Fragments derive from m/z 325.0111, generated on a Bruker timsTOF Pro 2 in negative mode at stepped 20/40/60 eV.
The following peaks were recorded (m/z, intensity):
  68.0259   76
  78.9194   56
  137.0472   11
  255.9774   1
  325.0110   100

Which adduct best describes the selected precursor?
[M-H]-
MONOISOTOPIC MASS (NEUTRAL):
326.0179
Neutral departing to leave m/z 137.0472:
C7H6BrF
Best-fit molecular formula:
C12H12BrFN4O
SMILES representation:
Brc1cc(F)cc(C(=O)NCCn2ccnn2)c1C
